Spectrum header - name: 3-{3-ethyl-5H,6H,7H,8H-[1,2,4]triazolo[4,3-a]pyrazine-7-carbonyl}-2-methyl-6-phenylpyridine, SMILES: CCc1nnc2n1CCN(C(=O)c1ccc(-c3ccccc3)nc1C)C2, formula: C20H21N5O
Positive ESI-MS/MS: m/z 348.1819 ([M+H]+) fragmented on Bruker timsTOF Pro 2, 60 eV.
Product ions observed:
115.0546 (231); 128.0614 (126); 140.0500 (78); 141.0703 (1000); 151.0544 (230) "C12H7+"; 153.0575 (344) "C11H7N+"; 167.0733 (696) "C12H9N+"; 168.0807 (523) "C12H10N+"
CCS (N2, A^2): 194.6
